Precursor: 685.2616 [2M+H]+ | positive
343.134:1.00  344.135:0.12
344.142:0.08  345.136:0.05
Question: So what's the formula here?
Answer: C16H18N6OS
Question: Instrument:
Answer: Bruker timsTOF Pro 2
Question: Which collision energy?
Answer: 20 eV
Question: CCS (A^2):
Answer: 243.0
